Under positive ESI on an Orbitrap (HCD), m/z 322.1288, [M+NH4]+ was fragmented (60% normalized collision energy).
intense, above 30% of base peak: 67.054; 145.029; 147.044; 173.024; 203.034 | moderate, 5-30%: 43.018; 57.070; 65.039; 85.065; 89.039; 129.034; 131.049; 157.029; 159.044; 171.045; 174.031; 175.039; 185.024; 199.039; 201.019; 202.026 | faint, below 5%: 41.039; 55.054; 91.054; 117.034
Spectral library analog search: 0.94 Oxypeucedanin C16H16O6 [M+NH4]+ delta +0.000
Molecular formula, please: C16H16O6
Class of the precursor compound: Phenylpropanoids and polyketides > Coumarins and derivatives > Furanocoumarins
Biosynthetic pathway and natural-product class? Shikimates and Phenylpropanoids > Coumarins
Candidate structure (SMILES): CC(C)(O)C(O)COc1c2occc2cc2ccc(=O)oc12
Exam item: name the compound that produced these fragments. Heraclenol
Which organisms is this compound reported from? Skimmia laureola, Rhadinothamnus rudis, Metrodorea flavida and 8 more
